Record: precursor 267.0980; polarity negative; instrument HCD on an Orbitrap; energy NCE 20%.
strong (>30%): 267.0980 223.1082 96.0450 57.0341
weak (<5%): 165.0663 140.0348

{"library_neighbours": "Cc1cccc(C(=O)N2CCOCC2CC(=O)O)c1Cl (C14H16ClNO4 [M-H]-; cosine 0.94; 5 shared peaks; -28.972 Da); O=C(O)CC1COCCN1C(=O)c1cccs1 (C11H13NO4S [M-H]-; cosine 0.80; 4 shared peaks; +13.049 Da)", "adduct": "[M-H]-", "neutral_mass": "268.1059", "formula": "C12H16N2O5", "fragments": "223.1082 C11H15N2O3-, 96.0450 C5H6NO-, 57.0341 C3H5O-", "neutral_losses": "CO2 (carbon dioxide) to 223.1082", "smiles": "Cc1nc(C)c(C(=O)N2CCOCC2CC(=O)O)o1"}
